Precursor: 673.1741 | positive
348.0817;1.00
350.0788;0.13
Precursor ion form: [2M+Na]+
Candidate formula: C14H19N3O2S2
MS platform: Bruker timsTOF Pro 2
Which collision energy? 20 eV
CCS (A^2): 263.1
